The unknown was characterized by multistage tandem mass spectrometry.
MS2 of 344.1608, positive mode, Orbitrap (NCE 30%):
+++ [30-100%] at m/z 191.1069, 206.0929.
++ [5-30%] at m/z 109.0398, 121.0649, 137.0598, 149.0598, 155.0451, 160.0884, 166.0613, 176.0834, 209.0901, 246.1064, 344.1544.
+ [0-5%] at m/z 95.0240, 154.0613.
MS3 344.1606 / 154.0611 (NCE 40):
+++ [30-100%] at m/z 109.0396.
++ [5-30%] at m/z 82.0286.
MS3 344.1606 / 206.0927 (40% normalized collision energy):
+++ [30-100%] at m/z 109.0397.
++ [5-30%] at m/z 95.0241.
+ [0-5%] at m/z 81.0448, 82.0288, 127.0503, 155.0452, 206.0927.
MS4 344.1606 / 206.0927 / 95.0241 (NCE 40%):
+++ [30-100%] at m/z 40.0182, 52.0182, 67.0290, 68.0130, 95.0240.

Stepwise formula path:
C18H22N3O4+, minus C12H14O2 gives C6H8N3O2+
C18H22N3O4+, minus C8H10O2 gives C10H12N3O2+, minus C6H9NO gives C4H3N2O+
Adduct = [M+H]+
Formula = C18H21N3O4
Smiles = COc1ccc(OC)c(C2CCCN2C(=O)c2ccnc(OC)n2)c1
Name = 4-[2-(2,5-dimethoxyphenyl)pyrrolidine-1-carbonyl]-2-methoxypyrimidine
